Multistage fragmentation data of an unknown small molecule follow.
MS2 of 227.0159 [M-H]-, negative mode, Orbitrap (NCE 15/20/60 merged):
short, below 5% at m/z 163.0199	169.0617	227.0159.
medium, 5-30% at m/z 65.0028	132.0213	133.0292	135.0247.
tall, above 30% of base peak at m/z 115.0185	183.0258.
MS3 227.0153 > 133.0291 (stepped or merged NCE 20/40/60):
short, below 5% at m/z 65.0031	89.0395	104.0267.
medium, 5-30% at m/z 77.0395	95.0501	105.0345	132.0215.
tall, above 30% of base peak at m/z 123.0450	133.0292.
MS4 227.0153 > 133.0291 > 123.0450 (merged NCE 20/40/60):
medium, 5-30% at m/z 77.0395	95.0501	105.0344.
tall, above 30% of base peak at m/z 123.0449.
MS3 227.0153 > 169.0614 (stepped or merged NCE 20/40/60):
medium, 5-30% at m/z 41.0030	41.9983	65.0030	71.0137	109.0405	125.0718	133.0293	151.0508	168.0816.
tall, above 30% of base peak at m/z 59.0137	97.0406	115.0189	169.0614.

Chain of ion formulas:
C10H5F2O4- -(C2F2O2)-> C8H5O2-
FORMULA: C10H6F2O4
SMILES: O=C(O)c1cc2ccc(OC(F)F)cc2o1
